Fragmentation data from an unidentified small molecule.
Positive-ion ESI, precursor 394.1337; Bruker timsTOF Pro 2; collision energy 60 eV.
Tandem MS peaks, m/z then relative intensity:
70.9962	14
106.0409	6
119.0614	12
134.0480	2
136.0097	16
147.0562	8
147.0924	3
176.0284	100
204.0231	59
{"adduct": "[M+H]+", "formula": "C20H19N5O2S", "smiles": "CC(=O)N1CCCN(C(=O)c2sc(-c3ncccn3)nc2C)c2ccccc21"}
